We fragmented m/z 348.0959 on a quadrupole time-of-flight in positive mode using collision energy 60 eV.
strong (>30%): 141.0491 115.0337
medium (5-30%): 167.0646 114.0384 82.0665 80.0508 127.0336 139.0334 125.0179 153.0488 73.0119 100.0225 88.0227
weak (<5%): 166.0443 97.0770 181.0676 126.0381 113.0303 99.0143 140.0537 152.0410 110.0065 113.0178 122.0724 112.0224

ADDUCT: [M+H]+
FORMULA: C15H17N5OS2
SMILES: Cc1csc(N2CCN(Cc3nc(-c4ccsc4)no3)CC2)n1
